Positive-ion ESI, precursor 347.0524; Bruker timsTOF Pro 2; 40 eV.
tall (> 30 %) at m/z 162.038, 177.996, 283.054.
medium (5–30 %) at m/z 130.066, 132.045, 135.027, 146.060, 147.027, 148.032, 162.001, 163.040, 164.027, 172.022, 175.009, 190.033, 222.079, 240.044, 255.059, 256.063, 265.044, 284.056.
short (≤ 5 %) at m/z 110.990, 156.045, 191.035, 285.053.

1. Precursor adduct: [M+H]+
2. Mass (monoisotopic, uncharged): 346.0446
3. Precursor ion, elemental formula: C16H15N2O3S2+
4. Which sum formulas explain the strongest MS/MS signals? 283.054 C15H11N2O2S+; 177.996 C8H4NO2S+; 162.038 C9H8NS+
5. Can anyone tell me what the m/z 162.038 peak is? C9H8NS+
6. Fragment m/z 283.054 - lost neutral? CH4OS
7. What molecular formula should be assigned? C16H14N2O3S2
8. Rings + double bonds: 11
9. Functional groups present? amide; benzene ring; furan; thiazole
10. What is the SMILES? CS(=O)Cc1cccc(NC(=O)c2csc(-c3ccoc3)n2)c1
11. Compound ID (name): 2-(furan-3-yl)-N-[3-(methanesulfinylmethyl)phenyl]-1,3-thiazole-4-carboxamide
